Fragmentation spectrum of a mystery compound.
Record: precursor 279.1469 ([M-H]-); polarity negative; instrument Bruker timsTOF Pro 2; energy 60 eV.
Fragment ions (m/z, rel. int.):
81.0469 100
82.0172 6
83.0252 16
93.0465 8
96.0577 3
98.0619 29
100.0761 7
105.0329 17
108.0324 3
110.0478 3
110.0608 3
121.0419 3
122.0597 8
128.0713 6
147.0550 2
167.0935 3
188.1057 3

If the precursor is [M-H]-, then M = 279.1469 + 1.0073 = 280.1542 Da.
A 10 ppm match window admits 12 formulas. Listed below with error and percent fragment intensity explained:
C13H20N4O3 +2.3 ppm, 100%
C11H25N2O4P -3.6 ppm, 86%
C8H21ClN8O +5.3 ppm, 85%
On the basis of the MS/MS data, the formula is C13H20N4O3 (+2.3 ppm; 6 rings and double bonds).
Main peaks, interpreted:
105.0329 C7H5O-, loss of C6H14N4O2
98.0619 C5H8NO-, loss of C8H11N3O2
93.0465 C5H5N2-, loss of C8H14N2O3
83.0252 C3H3N2O-, loss of C10H16N2O2
81.0469 C4H5N2-, loss of C9H14N2O3
Annotated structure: 2-(3-hydroxy-2-oxoazepan-1-yl)-N-[(1-methyl-1H-pyrazol-5-yl)methyl]acetamide (C13H20N4O3), Cn1nccc1CNC(=O)CN1CCCCC(O)C1=O
